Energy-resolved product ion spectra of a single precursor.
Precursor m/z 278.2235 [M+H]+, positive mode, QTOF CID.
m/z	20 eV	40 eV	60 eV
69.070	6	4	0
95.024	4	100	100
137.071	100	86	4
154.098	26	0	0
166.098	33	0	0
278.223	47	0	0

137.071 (C7H9N2O+) is most intense at low collision energy but is overtaken by 95.024 (C4H3N2O+) at high collision energy.
1. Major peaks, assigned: 166.098 C8H12N3O+; 154.098 C7H12N3O+; 137.071 C7H9N2O+; 95.024 C4H3N2O+
2. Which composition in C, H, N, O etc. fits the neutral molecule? C16H27N3O
3. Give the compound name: 3-[2,3-bis(propan-2-yl)azetidine-1-carbonyl]-1-(propan-2-yl)-1H-pyrazole
4. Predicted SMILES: CC(C)C1CN(C(=O)c2ccn(C(C)C)n2)C1C(C)C
